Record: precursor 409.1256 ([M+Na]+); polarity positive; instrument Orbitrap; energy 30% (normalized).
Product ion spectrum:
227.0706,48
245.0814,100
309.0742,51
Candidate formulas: C21H22O7 (-0.4 ppm), C15H23FN6OS2 (+1.3 ppm), C11H24Cl2N8O3 (+4.0 ppm), C14H20ClFN8O2 (-4.7 ppm); 64 CHNOPSFCl formulas within 5 ppm
From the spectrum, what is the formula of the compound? C21H22O7
Superclass/class: Pyranocoumarins
Suggested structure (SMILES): CC=C(C)C(=O)OC1c2c(ccc3ccc(=O)oc23)OC(C)(C)C1OC(C)=O
What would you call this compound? Pteryxin
